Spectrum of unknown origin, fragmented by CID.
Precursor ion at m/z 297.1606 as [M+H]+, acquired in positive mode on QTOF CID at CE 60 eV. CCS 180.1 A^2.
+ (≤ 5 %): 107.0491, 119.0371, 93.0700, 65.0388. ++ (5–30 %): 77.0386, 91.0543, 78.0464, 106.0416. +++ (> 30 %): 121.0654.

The [M+H]+ assignment implies a neutral mass of 297.1606 - 1.0073 = 296.1533 Da.
Taking C18H20N2O2 from the 23 candidates at 10 ppm (+2.9 ppm error, RDBE 10).
Breaking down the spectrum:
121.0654 C8H9O+, loss of C10H12N2O; methoxybenzyl
106.0416 C7H6O+, loss of C11H15N2O
91.0543 C7H7+, loss of C11H14N2O2; benzyl/tropylium
78.0464 C6H6+, loss of C12H15N2O2
77.0386 C6H5+, loss of C12H16N2O2; phenyl
Candidate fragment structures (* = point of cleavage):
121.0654 *Cc1ccc(OC)cc1
106.0416 *c1ccc(OC)cc1
91.0543 *Cc1ccc(*)cc1
Annotation: C=CCNC(=O)c1ccc(NCc2ccc(OC)cc2)cc1, C18H20N2O2
